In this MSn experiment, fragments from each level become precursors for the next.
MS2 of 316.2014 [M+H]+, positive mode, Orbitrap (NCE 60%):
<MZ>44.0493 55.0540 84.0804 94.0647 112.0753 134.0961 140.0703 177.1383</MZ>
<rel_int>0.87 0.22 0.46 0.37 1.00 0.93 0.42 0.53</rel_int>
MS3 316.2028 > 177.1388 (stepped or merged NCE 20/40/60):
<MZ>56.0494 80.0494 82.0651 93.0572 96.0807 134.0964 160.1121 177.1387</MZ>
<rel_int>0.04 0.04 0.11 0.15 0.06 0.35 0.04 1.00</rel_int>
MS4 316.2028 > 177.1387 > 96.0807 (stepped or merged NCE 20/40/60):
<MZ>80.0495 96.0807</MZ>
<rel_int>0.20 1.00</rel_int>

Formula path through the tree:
C18H26N3O2+ -(C7H9NO2)-> C11H17N2+ -(C5H7N)-> C6H10N+
1. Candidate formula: C18H25N3O2
2. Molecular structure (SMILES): CN1CCC(C(=O)N2CCC(Cc3cccnc3)CC2)CC1=O
